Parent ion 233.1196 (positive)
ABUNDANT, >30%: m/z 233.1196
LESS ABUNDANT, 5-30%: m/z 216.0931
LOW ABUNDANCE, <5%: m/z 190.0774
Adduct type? [M+H]+
Neutral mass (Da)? 232.1124
Formulas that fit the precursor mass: C12H13FN4 (-0.4 ppm), C11H20O3S (-4.3 ppm)
Empirical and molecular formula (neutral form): C12H13FN4
Mass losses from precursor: H3N (ammonia) to 216.0931
Best-matching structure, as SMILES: NC1CCc2nnc(-c3ccccc3F)n2C1
Instrument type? Orbitrap ID-X
Energy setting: NCE 20
